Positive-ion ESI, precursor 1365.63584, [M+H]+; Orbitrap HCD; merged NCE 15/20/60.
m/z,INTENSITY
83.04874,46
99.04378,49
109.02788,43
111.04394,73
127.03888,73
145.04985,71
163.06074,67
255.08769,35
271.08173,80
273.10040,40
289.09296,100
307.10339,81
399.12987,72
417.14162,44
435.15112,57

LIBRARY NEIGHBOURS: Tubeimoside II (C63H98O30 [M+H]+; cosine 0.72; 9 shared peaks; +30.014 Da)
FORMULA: C64H100O31
PRECURSOR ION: C64H101O31+
CLASS: Prenol lipids
NP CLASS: Terpenoids > Triterpenoids
SMILES: CC1OC2OC3C(OCC(O)C3O)OC(=O)C34CCC(C)(C)CC3C3=CCC5C6(C)CC(O)C(OC7OC(CO)C(O)C(O)C7OC7OC(COC(=O)CC(C)(O)CC(=O)OC1C(OC1OCC(O)C(O)C1O)C2O)C(O)C(O)C7O)C(C)(CO)C6CCC5(C)C3(C)CC4O
NAME: Tubeimoside III
MAIN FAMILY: Cucurbitaceae
